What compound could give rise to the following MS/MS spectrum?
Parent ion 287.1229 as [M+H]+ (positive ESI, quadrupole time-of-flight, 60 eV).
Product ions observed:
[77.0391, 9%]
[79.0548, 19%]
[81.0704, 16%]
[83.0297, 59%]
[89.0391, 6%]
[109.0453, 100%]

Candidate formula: C13H19FN2O2S
Enter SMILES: c1cc(C)cc(S(=O)(=O)NC2CCCC2CN)c1F
